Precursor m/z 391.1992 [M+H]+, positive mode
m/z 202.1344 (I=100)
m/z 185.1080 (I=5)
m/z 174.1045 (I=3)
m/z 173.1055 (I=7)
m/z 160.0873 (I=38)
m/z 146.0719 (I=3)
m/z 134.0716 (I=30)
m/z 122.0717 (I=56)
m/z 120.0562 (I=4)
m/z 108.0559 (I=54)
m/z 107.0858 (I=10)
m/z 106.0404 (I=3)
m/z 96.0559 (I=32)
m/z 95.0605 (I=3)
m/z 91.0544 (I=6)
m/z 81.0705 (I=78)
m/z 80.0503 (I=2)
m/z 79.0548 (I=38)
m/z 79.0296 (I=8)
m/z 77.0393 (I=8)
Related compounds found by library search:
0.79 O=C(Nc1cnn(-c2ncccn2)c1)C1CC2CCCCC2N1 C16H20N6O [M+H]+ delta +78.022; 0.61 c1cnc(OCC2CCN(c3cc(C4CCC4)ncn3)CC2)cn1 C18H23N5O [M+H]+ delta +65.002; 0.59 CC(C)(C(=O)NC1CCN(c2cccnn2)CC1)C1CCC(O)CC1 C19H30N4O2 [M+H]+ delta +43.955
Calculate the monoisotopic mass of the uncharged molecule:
390.1917
Possible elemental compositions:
C20H22N8O (+0.7 ppm), C18H27N6O2P (-3.6 ppm), C16H32F2O6S (+8.1 ppm), C10H25F3N10OS (+8.6 ppm); 83 CHNOPSFCl formulas within 10 ppm
Based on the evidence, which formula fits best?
C20H22N8O
For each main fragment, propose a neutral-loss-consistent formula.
202.1344 C12H16N3+, 160.0873 C9H10N3+, 134.0716 C7H8N3+, 122.0717 C6H8N3+, 108.0559 C5H6N3+, 96.0559 C4H6N3+, 81.0705 C6H9+, 79.0548 C6H7+
Does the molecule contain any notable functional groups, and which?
amide; pyrrolidine; pyrazole; pyrimidine
Enter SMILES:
O=C(Nc1cnn(-c2ncccn2)c1)C1CC2CCCCC2N1c1ncccn1
So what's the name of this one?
1-(pyrimidin-2-yl)-N-[1-(pyrimidin-2-yl)-1H-pyrazol-4-yl]-octahydro-1H-indole-2-carboxamide
MS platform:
Bruker timsTOF Pro 2
Which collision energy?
60 eV
CCS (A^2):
200.7
